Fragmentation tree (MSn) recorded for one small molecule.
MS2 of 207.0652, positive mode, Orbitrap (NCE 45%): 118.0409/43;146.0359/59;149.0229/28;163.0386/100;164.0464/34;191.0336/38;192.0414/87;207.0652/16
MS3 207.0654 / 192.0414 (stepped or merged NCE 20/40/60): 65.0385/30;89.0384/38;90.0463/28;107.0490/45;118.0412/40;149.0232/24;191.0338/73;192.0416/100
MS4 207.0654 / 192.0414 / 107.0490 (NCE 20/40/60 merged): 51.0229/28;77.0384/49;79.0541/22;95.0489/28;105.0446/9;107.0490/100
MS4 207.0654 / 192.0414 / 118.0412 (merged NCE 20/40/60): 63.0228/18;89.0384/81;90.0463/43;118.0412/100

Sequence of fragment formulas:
C11H11O4+, minus CH3 gives C10H8O4+, minus C2H2O3 gives C8H6O+
adduct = [M+H]+
formula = C11H10O4
np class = Shikimates and Phenylpropanoids; Coumarins
smiles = COc1ccc2ccc(=O)oc2c1OC
name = 7,8-Dimethoxycoumarin
reported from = Citrus medica, Citrus maxima
